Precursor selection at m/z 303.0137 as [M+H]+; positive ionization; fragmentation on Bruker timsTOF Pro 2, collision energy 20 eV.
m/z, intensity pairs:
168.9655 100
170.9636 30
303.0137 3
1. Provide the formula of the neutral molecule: C14H11BrN2O
2. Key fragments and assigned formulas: 168.9655 C7H6Br+
3. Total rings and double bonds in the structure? 10
4. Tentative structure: Cc1ccn(Cc2ccccc2Br)c(=O)c1C#N
